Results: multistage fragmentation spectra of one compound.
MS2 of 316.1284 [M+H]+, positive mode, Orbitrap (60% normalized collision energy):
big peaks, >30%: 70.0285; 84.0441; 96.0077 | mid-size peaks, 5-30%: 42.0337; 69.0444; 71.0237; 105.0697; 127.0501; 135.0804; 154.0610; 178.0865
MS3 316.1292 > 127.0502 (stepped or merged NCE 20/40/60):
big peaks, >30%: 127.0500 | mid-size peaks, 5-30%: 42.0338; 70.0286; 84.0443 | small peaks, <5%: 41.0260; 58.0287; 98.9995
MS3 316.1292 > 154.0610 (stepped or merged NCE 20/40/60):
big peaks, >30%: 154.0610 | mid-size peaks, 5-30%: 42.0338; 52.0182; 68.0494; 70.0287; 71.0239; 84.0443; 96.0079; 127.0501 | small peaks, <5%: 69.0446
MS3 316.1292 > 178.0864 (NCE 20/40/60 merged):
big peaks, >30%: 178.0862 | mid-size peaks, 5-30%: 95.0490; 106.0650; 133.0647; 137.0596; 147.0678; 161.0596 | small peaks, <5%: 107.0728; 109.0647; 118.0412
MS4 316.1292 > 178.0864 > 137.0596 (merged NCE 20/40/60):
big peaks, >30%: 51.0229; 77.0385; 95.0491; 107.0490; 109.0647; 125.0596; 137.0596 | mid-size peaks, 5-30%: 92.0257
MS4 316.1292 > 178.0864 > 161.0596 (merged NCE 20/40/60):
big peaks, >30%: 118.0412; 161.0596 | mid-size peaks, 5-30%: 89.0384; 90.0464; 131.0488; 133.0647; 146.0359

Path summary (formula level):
C16H18N3O4+ -(C10H10O2)-> C6H8N3O2+
C16H18N3O4+ -(C6H6N2O2)-> C10H12NO2+ -(C2H3N)-> C8H9O2+
C16H18N3O4+ -(C6H6N2O2)-> C10H12NO2+ -(H3N)-> C10H9O2+
What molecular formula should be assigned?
C16H17N3O4
Identify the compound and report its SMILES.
COc1ccc2c(c1)C(NC(=O)c1cnc(OC)nc1)CCO2
